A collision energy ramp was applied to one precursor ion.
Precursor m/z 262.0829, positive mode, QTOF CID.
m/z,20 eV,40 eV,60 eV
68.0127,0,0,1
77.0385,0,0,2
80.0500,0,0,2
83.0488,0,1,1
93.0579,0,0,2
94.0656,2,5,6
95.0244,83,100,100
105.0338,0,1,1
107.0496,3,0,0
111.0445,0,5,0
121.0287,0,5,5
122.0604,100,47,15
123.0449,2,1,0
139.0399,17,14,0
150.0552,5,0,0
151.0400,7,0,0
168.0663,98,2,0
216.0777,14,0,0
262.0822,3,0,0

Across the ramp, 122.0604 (C7H8NO+) is the base peak at the low end and 95.0244 (C4H3N2O+) at the high end.
- Fragmented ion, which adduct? [M+H]+
- Top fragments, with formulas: 216.0777 C11H10N3O2+, 168.0663 C8H10NO3+, 139.0399 C7H7O3+, 122.0604 C7H8NO+, 95.0244 C4H3N2O+
- Formula: C12H11N3O4
- Structure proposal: O=C(O)C1c2ccoc2CCN1C(=O)c1cn[nH]c1
